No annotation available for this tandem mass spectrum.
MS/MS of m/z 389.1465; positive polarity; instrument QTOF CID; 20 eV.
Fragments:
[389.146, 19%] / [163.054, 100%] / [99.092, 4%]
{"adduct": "[M+H]+", "formula": "C16H22F2N4O3S", "smiles": "CN1CCN(S(=O)(=O)N2CCN(C(=O)c3cc(F)ccc3F)CC2)CC1", "name": "1-{[4-(2,5-difluorobenzoyl)piperazin-1-yl]sulfonyl}-4-methylpiperazine"}
